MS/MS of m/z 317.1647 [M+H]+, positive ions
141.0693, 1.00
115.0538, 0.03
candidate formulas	C13H21F5N2O (+0.1 ppm), C21H20N2O (-0.4 ppm), C16H20F4N2 (+3.7 ppm), C8H25ClN8OS (+4.3 ppm), C14H17FN8 (+4.4 ppm); 17 CHNOPSFCl formulas within 5 ppm
formula	C21H20N2O
groups	alcohol; benzene ring; imidazole
smiles	OCCCc1nc2ccccc2n1Cc1cccc2ccccc12
instrument	Orbitrap ID-X
collision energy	NCE 60
